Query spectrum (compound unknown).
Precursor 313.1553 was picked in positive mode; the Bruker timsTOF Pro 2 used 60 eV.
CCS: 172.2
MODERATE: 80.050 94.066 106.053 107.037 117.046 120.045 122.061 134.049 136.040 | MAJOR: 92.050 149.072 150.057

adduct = [M+H]+
formula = C18H20N2O3
groups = amide, methoxy, benzene ring, pyridine, morpholine
smiles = COc1nc(C)ccc1C(=O)N1CCOCC1c1ccccc1
